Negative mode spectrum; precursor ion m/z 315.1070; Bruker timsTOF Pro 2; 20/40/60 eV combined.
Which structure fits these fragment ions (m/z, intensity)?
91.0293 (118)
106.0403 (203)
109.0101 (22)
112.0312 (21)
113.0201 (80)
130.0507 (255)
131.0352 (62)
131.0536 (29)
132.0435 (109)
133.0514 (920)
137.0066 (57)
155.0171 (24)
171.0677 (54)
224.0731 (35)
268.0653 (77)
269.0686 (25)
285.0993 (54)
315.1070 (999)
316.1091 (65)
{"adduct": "[M-H]-", "formula": "C16H14F2N4O", "fragments": "268.0653 C15H8F2N3-, 171.0677 C9H7N4-, 133.0514 C6H5N4-, 131.0352 C6H3N4-, 113.0201 C6H3F2-", "name": "N-[2-(3,4-difluorophenyl)oxolan-3-yl]-7H-pyrrolo[2,3-d]pyrimidin-4-amine", "smiles": "n1cnc(NC2CCOC2c2ccc(F)c(F)c2)c2cc[nH]c12"}
